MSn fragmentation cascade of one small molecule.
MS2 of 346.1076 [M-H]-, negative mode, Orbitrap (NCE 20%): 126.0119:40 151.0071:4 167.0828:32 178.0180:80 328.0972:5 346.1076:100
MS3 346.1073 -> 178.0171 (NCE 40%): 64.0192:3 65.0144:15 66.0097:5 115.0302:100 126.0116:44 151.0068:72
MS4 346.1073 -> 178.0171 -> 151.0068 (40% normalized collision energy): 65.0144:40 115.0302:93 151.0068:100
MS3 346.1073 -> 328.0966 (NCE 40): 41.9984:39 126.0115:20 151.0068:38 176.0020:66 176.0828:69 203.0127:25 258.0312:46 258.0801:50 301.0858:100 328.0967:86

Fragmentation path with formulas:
C16H17ClN5O2- -(C8H12N2O2)-> C8H5ClN3- -(CHN)-> C7H4ClN2-
C16H17ClN5O2- -(H2O)-> C16H15ClN5O-
What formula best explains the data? C16H18ClN5O2. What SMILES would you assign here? NC(=O)C1(NC(=O)c2cnn(-c3ccc(Cl)cc3)n2)CCCCC1.
